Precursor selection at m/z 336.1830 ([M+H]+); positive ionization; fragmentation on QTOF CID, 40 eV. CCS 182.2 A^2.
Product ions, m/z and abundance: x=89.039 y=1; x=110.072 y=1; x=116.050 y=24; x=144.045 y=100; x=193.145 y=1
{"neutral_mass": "335.1746", "fragments": "144.045 C9H6NO+; 116.050 C8H6N+", "formula": "C19H21N5O", "rdbe": "12", "smiles": "Cc1ccc(NC2CCN(C(=O)c3ccc4cc[nH]c4c3)CC2)nn1"}
